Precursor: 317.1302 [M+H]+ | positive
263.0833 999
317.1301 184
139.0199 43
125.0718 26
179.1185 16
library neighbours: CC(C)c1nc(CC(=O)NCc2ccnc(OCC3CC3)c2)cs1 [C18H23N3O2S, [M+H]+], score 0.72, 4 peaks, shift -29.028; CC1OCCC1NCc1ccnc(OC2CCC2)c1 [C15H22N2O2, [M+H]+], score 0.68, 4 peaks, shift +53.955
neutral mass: 316.1223
formula: C17H17FN2O3
precursor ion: C17H18FN2O3+
fragments: 263.0833 C13H12FN2O3+, 139.0199 C7H4FO2+
name: N-{[2-(cyclopropylmethoxy)pyridin-4-yl]methyl}-2-fluoro-4-hydroxybenzamide
smiles: O=C(NCc1ccnc(OCC2CC2)c1)c1ccc(O)cc1F
instrument: Bruker timsTOF Pro 2
collision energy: 20 eV
ccs: 176.8
